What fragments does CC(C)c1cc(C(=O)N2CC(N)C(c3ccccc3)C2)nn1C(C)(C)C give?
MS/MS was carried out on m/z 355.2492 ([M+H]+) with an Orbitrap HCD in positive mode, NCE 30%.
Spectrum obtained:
MZ	Abund
137.071	11
146.096	47
163.123	7
177.113	4
178.097	6
282.160	8
299.187	100
